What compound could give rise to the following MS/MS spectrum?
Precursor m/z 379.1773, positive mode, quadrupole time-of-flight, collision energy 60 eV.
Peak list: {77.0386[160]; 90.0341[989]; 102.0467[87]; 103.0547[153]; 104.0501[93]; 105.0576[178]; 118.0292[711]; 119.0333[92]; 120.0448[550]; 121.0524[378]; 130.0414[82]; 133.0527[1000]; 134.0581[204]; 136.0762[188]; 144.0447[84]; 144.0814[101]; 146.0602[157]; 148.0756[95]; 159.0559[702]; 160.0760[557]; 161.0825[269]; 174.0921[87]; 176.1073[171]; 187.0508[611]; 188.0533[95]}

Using [M+H]+, the arithmetic 379.1773 - 1.0073 gives 378.1700 Da for M.
Considering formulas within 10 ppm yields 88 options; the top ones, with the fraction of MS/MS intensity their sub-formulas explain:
C14H22N10OS +0.4 ppm, 96%
C18H23FN4O4 -0.8 ppm, 99%
C21H22N4O3 +2.2 ppm, 96%
Tie-break: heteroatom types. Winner C21H22N4O3 (+2.2 ppm, RDBE 13); runner-up C18H23FN4O4 needs more element kinds.
Identify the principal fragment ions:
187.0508 C10H7N2O2+, loss of C11H16N2O
176.1073 C11H14NO+, loss of C10H9N3O2
160.0760 C10H10NO+, loss of C11H13N3O2
159.0559 C9H7N2O+, loss of C12H16N2O2
136.0762 C8H10NO+, loss of C13H13N3O2
120.0448 C7H6NO+, loss of C14H17N3O2
118.0292 C7H4NO+, loss of C14H19N3O2
105.0576 C7H7N+, loss of C14H16N3O3
90.0341 C6H4N+, loss of C15H19N3O3
Suggested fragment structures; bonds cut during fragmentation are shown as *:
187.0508 *C(=O)c1cccc(-c2nnc(C)o2)c1
176.1073 *C1CCN(c2ccccc2OC)C1
160.0760 *Oc1ccccc1N1CCC(*)C1
159.0559 *c1cccc(-c2nnc(C)o2)c1
Confirmed: COc1ccccc1N1CCC(NC(=O)c2cccc(-c3nnc(C)o3)c2)C1 (C21H22N4O3).
